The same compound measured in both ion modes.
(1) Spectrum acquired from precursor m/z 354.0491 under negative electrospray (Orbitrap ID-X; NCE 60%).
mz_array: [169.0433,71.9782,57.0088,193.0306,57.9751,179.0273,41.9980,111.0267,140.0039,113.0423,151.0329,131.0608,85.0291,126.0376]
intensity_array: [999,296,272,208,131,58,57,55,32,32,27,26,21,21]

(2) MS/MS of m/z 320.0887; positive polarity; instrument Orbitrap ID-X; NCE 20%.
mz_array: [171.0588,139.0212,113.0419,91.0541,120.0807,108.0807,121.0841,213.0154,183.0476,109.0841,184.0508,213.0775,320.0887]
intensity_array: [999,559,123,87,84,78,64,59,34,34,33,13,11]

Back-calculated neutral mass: 319.0797 from 354.0491 as [M+Cl]-; 319.0814 from 320.0887 as [M+H]+.
{"formula": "C15H17N3OS2", "fragments": "from the [M+H]+ precursor, 171.0588 C7H11N2OS+; 139.0212 C7H7OS+; 113.0419 C6H9S+; 108.0807 C7H10N+; 91.0541 C7H7+", "smiles": "CCc1cc(C(=O)NNC(=S)NCc2ccccc2)cs1"}
